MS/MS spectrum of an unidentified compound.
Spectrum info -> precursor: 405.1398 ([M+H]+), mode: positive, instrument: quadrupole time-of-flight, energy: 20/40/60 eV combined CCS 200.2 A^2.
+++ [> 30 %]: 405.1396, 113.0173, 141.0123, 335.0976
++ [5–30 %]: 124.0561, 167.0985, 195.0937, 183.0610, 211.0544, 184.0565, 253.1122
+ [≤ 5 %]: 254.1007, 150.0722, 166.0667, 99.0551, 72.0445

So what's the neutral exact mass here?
404.1318
Report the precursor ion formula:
C19H22FN4O3S+
Identify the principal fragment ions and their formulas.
335.0976 C15H16FN4O2S+, 253.1122 C11H17N4OS+, 195.0937 C10H12FN2O+, 184.0565 C12H7FN+, 167.0985 C9H12FN2+, 150.0722 C9H9FN+, 124.0561 C7H7FN+, 113.0173 C4H5N2S+
The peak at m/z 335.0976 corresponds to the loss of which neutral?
C4H6O
Molecular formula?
C19H21FN4O3S
Rings/DBs:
11
Which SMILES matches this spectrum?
CC(C)C(=O)Nc1nc(CC(=O)N2CCNC(=O)C2c2ccccc2F)cs1
